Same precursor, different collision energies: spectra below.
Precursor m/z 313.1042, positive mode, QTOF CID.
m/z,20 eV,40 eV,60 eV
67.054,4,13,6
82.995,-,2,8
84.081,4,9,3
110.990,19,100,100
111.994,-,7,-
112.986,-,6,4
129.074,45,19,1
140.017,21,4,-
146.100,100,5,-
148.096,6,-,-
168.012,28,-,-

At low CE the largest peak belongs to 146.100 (C7H16NS+); by high CE, 110.990 (C5H3OS+) is largest.
{"adduct": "[M+H]+", "fragments": "168.012 C7H6NO2S+; 146.100 C7H16NS+; 140.017 C6H6NOS+; 129.074 C7H13S+; 110.990 C5H3OS+; 67.054 C5H7+", "formula": "C14H20N2O2S2", "smiles": "CCSC1CCCC1NC(=O)CNC(=O)c1cccs1"}
